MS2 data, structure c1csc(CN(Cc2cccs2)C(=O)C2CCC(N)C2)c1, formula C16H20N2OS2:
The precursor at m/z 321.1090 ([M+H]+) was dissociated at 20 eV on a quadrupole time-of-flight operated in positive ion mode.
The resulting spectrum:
321.1094 79
212.0374 3
210.0411 34
208.0795 2
193.0148 5
124.0766 3
112.0765 14
112.0225 2
99.0072 5
97.0113 100
